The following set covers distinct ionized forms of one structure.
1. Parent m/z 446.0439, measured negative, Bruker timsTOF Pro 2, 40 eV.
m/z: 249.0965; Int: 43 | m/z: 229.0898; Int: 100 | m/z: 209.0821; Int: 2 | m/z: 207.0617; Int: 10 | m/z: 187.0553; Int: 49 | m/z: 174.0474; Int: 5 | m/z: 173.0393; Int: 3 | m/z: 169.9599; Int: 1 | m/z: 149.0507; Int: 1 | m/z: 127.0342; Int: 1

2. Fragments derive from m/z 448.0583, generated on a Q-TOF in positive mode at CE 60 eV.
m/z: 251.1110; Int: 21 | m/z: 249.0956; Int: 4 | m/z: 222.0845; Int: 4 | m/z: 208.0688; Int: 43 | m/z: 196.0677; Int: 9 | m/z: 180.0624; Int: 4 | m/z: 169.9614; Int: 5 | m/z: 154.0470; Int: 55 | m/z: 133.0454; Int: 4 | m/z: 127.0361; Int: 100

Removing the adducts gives 447.0512 from 446.0439 as [M-H]-; 447.0510 from 448.0583 as [M+H]+.
formula	C19H16BrF2N5O
fragments	from the [M-H]- precursor, 249.0965 C12H11F2N4-; 229.0898 C12H10FN4-; 174.0474 C9H5FN3-
smiles	O=C(Nc1ccc(Br)cc1)N1CCn2c(Cc3cccc(F)c3F)nnc2C1
name	N-(4-bromophenyl)-3-[(2,3-difluorophenyl)methyl]-5H,6H,7H,8H-[1,2,4]triazolo[4,3-a]pyrazine-7-carboxamide
